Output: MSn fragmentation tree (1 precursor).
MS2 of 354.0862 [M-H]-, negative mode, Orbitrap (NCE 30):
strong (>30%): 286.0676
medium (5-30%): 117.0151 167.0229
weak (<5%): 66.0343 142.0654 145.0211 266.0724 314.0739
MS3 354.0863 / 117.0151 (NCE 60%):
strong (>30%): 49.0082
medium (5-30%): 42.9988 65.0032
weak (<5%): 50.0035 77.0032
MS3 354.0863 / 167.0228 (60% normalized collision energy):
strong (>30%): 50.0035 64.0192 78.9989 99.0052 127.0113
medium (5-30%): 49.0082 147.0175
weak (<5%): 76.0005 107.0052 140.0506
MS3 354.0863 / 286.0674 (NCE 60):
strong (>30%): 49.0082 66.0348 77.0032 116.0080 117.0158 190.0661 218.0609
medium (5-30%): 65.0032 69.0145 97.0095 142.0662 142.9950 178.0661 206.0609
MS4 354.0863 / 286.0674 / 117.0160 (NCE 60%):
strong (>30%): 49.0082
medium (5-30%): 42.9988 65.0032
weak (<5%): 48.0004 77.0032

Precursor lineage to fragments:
C16H12F4N3O2-, minus C11H9NO2 gives C5H3F4N2-
1. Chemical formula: C16H13F4N3O2
2. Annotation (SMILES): O=C(c1ccccc1-n1cccc1)N1N=C(C(F)F)CC1(O)C(F)F
